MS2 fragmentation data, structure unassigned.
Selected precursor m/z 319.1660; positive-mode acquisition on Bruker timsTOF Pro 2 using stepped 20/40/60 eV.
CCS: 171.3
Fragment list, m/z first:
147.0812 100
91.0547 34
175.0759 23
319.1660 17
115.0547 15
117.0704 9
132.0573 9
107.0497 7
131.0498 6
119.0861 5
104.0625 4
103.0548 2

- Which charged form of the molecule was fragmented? [M+H]+
- Determine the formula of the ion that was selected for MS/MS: C17H23N2O4+
- Mass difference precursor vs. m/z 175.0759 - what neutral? C6H12N2O2
- Molecular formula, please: C17H22N2O4
- What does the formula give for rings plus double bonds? 8
- Which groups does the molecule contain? amide, methoxy, benzene ring, morpholine
- Structure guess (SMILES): CNC(=O)C1CN(C(=O)C2(c3cccc(OC)c3)CC2)CCO1
